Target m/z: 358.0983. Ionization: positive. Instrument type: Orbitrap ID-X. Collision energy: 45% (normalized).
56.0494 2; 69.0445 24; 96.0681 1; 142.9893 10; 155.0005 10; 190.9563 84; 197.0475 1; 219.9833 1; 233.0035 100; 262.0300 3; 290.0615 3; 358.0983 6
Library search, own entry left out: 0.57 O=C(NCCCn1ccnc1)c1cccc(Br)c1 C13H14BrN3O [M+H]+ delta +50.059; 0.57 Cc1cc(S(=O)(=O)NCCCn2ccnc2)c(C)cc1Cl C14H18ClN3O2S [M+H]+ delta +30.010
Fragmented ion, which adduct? [M+H]+
Neutral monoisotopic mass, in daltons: 357.0914
Formulas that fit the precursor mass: C15H20ClN3O3S (-1.0 ppm), C12H23NO7S2 (-1.6 ppm), C12H18ClF2N3O5 (+2.0 ppm); 51 CHNOPSFCl formulas within 5 ppm
What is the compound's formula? C15H20ClN3O3S
What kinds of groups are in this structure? sulfonamide, benzene ring, imidazole, aryl chloride
SMILES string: CCCOc1cc(S(=O)(=O)NCCCn2ccnc2)ccc1Cl
